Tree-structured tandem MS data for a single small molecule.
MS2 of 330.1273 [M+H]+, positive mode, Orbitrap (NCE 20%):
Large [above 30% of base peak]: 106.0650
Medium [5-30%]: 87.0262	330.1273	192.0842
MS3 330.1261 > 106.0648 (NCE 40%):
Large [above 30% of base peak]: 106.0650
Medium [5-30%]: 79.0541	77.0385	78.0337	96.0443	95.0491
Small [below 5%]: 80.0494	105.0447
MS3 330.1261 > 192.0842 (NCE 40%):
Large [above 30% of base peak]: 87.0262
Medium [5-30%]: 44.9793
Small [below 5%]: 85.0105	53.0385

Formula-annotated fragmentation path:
C17H20N3O2S+ -(C10H12N2O2S)-> C7H8N+
{"formula": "C17H19N3O2S", "smiles": "O=C(NCCc1ccncc1)c1ccc(OC2CCSC2)nc1"}
